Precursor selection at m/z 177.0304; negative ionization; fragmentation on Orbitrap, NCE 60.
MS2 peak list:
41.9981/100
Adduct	[M-H]-
Formula	C8H6N2O3
Groups	carboxylic acid; pyridine; imidazole
Smiles	O=C(O)c1ccc2nc(O)cn2c1
